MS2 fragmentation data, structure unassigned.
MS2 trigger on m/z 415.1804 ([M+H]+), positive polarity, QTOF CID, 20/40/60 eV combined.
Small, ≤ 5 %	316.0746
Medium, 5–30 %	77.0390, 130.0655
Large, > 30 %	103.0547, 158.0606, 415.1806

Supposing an [M+H]+ ion, M works out to 415.1804 - 1.0073 = 414.1731 Da.
Mass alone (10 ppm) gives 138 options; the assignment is C21H26N4O3S, error +1.4 ppm, RDBE 11.
Breaking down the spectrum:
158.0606 C10H8NO+, loss of C11H19N3O2S
130.0655 C9H8N+, loss of C12H19N3O3S
77.0390 C6H5+, loss of C15H22N4O3S; phenyl
Everything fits 1-({3,5-dimethyl-1-[(2-phenyl-1,3-oxazol-4-yl)methyl]-1H-pyrazol-4-yl}sulfonyl)-4-methylpiperidine, C21H26N4O3S, SMILES Cc1nn(Cc2coc(-c3ccccc3)n2)c(C)c1S(=O)(=O)N1CCC(C)CC1.
